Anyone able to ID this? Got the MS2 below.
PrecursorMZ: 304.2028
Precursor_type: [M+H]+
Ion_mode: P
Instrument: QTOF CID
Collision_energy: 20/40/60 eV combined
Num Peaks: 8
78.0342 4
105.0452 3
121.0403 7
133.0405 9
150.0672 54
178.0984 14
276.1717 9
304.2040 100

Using [M+H]+, the arithmetic 304.2028 - 1.0073 gives 303.1955 Da for M.
Of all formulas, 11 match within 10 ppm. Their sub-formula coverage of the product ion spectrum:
C10H25N9S +0.5 ppm, 14%
C17H25N3O2 +2.8 ppm, 100%
C12H26ClN7 +5.6 ppm, 93%
Record: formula C17H25N3O2; mass accuracy +2.8 ppm; RDBE 7; chosen by fragment support.
Fragment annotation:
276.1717 C15H22N3O2+, loss of ethylene (C2H4)
178.0984 C9H12N3O+, loss of C8H14O
150.0672 C7H8N3O+, loss of C10H18O
133.0405 C7H5N2O+, loss of C10H21NO
121.0403 C6H5N2O+, loss of C11H21NO
78.0342 C5H4N+, loss of C12H22N2O2
Structural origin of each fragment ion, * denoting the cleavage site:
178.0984 *NC(=O)c1ccc(N2CCC2)nc1
121.0403 *NC(=O)c1ccc(*)nc1
78.0342 *c1ccc(*)nc1
Record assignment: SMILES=COCC1(NC(=O)c2ccc(N3CCC3)nc2)CCCCC1; formula=C17H25N3O2
